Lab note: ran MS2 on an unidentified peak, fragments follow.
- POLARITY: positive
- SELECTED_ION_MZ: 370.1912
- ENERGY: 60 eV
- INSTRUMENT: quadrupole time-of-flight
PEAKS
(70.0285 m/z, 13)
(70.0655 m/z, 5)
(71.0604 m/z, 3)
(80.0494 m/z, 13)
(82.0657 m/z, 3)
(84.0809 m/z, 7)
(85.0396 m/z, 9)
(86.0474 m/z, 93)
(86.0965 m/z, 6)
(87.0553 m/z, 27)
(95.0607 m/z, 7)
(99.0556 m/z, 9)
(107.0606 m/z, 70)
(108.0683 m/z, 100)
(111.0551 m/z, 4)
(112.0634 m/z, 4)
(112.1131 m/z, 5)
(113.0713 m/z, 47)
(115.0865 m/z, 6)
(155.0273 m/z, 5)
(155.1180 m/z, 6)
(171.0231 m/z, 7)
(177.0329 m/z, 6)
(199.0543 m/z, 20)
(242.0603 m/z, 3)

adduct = [M+H]+
neutral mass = 369.1835
fragments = 113.0713 C5H9N2O+; 108.0683 C6H8N2+; 107.0606 C6H7N2+; 99.0556 C4H7N2O+; 87.0553 C3H7N2O+; 85.0396 C3H5N2O+; 80.0494 C5H6N+; 70.0285 C3H4NO+
formula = C16H27N5O3S
rdbe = 6
groups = tertiary amine, urea, pyrazole
smiles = CCN(CCNC(=O)N1CCS(=O)(=O)CC1c1cnn(C)c1)C1CC1
